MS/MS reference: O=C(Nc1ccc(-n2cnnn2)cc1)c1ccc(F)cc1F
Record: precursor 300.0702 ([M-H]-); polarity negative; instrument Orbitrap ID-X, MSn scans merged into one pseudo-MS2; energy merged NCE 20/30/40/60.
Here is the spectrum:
41.9984; 65 / 73.0083; 140 / 93.0145; 221 / 113.0207; 83 / 115.0302; 21 / 130.0411; 43 / 131.0488; 24 / 158.0358; 465 / 223.0550; 245 / 224.0390; 21 / 225.0468; 53 / 232.0514; 22 / 251.0500; 155 / 252.0575; 1000 / 300.0694; 45
